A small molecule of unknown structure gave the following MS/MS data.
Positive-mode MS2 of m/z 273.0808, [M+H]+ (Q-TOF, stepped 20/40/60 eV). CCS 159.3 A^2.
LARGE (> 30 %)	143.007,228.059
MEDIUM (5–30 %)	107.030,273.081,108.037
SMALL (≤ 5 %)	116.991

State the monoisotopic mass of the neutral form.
272.0728
Dominant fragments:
228.059 C11H12ClFNO+; 143.007 C7H5ClF+; 108.037 C7H5F+; 107.030 C7H4F+
Assign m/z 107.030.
C7H4F+
Molecular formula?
C12H14ClFN2O2
Functional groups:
amide; tertiary amine; benzene ring; morpholine; aryl fluoride; aryl chloride
What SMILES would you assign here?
NC(=O)C1COCCN1Cc1ccc(Cl)c(F)c1
Identified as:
4-[(4-chloro-3-fluorophenyl)methyl]morpholine-3-carboxamide
